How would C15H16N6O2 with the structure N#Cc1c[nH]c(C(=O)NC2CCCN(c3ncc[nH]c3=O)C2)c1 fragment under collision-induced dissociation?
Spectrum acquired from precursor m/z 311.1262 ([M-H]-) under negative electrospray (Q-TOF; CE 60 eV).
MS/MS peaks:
81.0329,10(C5H5O-) 91.0312,100(C5H3N2-) 109.0283,32 110.0356,5(C4H4N3O-) 116.0251,37(C6H2N3-) 122.0353,9(C5H4N3O-) 134.0361,4(C6H4N3O-) 193.1095,45(C9H13N4O-)
